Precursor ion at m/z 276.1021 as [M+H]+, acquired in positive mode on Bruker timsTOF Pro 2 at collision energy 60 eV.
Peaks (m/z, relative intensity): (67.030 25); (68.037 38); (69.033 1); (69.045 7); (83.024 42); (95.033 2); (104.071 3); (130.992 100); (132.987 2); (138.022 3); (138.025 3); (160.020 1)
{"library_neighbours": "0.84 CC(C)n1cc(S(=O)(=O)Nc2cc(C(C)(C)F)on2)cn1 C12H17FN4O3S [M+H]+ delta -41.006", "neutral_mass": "275.0940", "formula": "C10H17N3O4S", "fragments": "130.992 C3H3N2O2S+; 104.071 C4H10NO2+; 69.045 C3H5N2+; 68.037 C3H4N2+; 67.030 C3H3N2+", "smiles": "OC(=O)C(C)N(C)S(=O)(=O)c1cnn(C(C)C)c1", "name": "(2S)-2-[N-methyl-1-(propan-2-yl)-1H-pyrazole-4-sulfonamido]propanoic acid"}
